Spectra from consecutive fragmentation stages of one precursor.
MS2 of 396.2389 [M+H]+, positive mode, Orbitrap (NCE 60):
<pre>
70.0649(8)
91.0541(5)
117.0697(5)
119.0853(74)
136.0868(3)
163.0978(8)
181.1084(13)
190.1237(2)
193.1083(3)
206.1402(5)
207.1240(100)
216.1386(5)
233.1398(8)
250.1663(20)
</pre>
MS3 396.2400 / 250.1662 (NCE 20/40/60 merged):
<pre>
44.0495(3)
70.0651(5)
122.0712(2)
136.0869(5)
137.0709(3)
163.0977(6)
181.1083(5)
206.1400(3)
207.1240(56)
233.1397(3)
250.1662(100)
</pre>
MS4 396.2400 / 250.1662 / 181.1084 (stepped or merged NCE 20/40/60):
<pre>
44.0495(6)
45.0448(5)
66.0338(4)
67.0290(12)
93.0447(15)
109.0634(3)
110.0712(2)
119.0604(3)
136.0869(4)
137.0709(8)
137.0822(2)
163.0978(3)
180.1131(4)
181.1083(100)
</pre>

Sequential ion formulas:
C22H30N5O2+, minus C10H10O gives C12H20N5O+, minus C4H7N gives C8H13N4O+
Proposed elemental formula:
C22H29N5O2
What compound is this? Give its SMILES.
CCc1cccc(CC(=O)N2CCN(c3cc(N4CCOCC4)ncn3)CC2)c1
